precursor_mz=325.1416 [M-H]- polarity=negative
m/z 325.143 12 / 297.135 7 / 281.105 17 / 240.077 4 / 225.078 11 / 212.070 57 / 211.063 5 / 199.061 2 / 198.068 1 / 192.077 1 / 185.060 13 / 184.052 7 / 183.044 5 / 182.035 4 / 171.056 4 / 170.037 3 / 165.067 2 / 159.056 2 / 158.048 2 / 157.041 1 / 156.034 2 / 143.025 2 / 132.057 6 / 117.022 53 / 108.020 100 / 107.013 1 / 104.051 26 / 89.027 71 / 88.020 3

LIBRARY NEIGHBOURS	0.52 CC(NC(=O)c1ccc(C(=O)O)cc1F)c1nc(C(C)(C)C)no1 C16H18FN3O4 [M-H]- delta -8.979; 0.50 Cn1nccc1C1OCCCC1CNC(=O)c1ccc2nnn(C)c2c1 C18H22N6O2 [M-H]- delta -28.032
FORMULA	C16H18N6O2
FRAGMENTS	132.057 C7H6N3-; 108.020 C4H2N3O-; 104.051 C7H6N-; 89.027 C6H3N-
SMILES	n1nn(C)c2ccc(C(=O)Nc3cnn(CC4CCCO4)c3)cc12
NAME	1-methyl-N-{1-[(oxolan-2-yl)methyl]-1H-pyrazol-4-yl}-1H-1,2,3-benzotriazole-5-carboxamide
INSTRUMENT	Bruker timsTOF Pro 2
COLLISION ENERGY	40 eV
CCS	187.5
